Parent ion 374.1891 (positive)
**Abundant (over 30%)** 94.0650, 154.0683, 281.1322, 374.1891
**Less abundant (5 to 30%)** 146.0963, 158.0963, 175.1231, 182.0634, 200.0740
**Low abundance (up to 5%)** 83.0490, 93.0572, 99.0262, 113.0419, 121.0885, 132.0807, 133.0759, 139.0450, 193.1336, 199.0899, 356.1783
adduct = [M+H]+
candidate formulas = C20H27N3O2S (-1.5 ppm), C13H24FN9OS (+2.6 ppm), C15H30F2NO5P (-3.1 ppm), C14H32ClN3O4S (+4.3 ppm), C20H24FN3O3 (+4.4 ppm); 34 CHNOPSFCl formulas within 5 ppm
formula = C20H27N3O2S
groups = amide, alcohol, pyridine, piperidine, thiazole
smiles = N1(C(=O)Cc2nc(C(C)C)c(C)s2)CCC(O)(Cc2ccncc2)CC1
instrument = Orbitrap ID-X
collision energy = stepped or merged NCE 15/20/60
